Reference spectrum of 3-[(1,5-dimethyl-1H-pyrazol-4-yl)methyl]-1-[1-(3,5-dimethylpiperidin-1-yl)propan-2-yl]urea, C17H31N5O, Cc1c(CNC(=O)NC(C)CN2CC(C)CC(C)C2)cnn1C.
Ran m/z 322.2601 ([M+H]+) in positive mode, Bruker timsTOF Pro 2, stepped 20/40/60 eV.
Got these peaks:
322.2607:632[C17H32N5O+] 226.1922:24[C12H24N3O+] 209.1408:69[C10H17N4O+] 197.1657:299[C11H21N2O+] 171.1862:281[C10H23N2+] 154.1598:266[C10H20N+] 113.0717:26[C5H9N2O+] 109.0770:999[C6H9N2+] 101.0719:20[C4H9N2O+]
CCS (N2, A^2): 181.6
